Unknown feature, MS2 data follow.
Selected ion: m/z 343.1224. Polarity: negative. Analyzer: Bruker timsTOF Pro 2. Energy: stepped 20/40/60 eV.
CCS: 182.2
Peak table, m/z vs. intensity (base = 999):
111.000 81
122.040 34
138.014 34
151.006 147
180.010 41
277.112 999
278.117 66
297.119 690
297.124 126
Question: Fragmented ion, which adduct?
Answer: [M+HCOO]-
Question: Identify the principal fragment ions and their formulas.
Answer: 297.119 C15H19ClFN2O-; 277.112 C15H18ClN2O-; 151.006 C7H4ClN2-
Question: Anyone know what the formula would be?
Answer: C15H20ClFN2O
Question: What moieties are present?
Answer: amide, aniline nitrogen, benzene ring, aryl fluoride, aryl chloride
Question: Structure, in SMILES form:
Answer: CC1CCC(NC(=O)CNc2ccc(Cl)cc2F)CC1
Question: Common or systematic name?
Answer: 2-[(4-chloro-2-fluorophenyl)amino]-N-(4-methylcyclohexyl)acetamide
